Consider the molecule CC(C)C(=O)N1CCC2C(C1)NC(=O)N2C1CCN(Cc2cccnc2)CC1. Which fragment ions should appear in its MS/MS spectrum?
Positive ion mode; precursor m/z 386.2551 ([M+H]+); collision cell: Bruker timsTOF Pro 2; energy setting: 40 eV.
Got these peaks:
175.124	100	C11H15N2+
82.066	61	C5H8N+
94.066	33	C6H8N+
92.050	31	C6H6N+
386.257	22	C21H32N5O2+
212.140	12	C10H18N3O2+
95.062	10	C5H7N2+
142.098	9	C6H12N3O+
174.104	9	C10H12N3+
278.187	7	C15H24N3O2+
316.214	4	C17H26N5O+
173.108	4	C11H13N2+
CCS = 188.3
